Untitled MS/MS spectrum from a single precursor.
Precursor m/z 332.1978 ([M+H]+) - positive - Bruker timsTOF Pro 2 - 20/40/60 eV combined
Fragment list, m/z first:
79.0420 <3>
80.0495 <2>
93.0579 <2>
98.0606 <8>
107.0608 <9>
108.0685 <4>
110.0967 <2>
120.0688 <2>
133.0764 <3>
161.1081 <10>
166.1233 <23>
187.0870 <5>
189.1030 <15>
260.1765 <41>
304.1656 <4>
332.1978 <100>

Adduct [M+H]+ -> M = 332.1978 - 1.0073 = 331.1905 Da
Candidates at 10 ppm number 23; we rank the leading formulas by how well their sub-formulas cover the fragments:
C18H25N3O3 +2.8 ppm, 100%
C12H26N7O2P +5.9 ppm, 85%
C11H22FN9O2 +7.5 ppm, 85%
C13H23F2N7O -8.1 ppm, 82%
With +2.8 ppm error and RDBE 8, C18H25N3O3 fits the fragments better than the alternatives.
Candidate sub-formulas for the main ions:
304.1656 C16H22N3O3+, loss of ethylene (C2H4)
260.1765 C15H22N3O+, loss of C3H4O2
189.1030 C11H13N2O+, loss of C7H13NO2
187.0870 C11H11N2O+, loss of C7H15NO2
166.1233 C10H16NO+, loss of C8H10N2O2
161.1081 C10H13N2+, loss of C8H13NO3
108.0685 C6H8N2+, loss of C12H18NO3
107.0608 C6H7N2+, loss of C12H19NO3
98.0606 C5H8NO+, loss of C13H18N2O2
Identified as CCOC(=O)c1cnccc1N1CCC(C(=O)N2CCCC2)CC1 (molecular formula C18H25N3O3).
